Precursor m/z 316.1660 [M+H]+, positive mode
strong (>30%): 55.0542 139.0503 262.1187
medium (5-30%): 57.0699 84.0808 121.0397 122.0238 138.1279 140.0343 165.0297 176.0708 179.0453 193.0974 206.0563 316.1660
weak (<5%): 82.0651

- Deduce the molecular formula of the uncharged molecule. C17H21N3O3
- What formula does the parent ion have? C17H22N3O3+
- Key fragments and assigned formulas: 262.1187 C13H16N3O3+; 193.0974 C10H13N2O2+; 139.0503 C6H7N2O2+; 122.0238 C6H4NO2+; 121.0397 C6H5N2O+; 84.0808 C5H10N+; 57.0699 C4H9+; 55.0542 C4H7+
- Which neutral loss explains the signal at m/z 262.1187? C4H6
- Molecular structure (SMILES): CC(C)(C)c1cc(NC(=O)c2ccnc(OCC3CC3)c2)on1
- Which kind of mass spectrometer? Orbitrap ID-X
- CE: 30% (normalized)
